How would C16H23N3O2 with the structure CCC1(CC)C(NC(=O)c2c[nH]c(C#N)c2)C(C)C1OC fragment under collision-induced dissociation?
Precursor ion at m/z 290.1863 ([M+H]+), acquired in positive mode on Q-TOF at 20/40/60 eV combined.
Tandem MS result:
<mz>79.055 81.071 95.086 119.025 123.117 140.144 155.144 290.187</mz>
<intensity>20 67 15 31 100 42 10 13</intensity>
Collision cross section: 177.0
